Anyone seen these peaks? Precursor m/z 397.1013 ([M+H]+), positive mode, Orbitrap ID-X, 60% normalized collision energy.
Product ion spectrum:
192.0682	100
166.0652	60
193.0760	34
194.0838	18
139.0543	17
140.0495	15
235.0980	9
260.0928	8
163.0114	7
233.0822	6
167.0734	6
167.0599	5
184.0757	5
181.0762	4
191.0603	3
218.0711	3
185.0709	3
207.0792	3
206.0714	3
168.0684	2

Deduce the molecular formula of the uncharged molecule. C19H11F3N6O. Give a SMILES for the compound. c1nn(-c2ccc(Oc3cc(C(F)(F)F)nc4ncnn34)cc2)c2ccccc12.
